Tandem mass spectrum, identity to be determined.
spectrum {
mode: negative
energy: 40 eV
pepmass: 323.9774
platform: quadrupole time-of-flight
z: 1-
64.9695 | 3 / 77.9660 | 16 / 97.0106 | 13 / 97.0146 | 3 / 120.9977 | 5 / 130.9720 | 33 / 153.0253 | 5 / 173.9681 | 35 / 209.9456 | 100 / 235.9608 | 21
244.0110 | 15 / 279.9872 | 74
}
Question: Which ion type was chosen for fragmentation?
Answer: [M-H]-
Question: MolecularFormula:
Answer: C10H12ClNO5S2
Question: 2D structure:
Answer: Cc1cc(S(=O)(=O)N2CCOC(C(=O)O)C2)sc1Cl
